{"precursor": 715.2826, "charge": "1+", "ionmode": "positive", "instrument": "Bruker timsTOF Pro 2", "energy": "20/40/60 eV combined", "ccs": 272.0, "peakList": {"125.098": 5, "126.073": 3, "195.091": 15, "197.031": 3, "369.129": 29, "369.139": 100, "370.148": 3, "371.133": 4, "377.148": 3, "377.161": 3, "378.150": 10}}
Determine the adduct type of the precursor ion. [2M+Na]+. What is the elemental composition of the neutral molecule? C17H22N4O2S. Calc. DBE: 9. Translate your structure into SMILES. CCNC(=O)CNC(=O)CSc1nccn1-c1ccc(C)cc1C. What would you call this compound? 2-(2-{[1-(2,4-dimethylphenyl)-1H-imidazol-2-yl]sulfanyl}acetamido)-N-ethylacetamide.
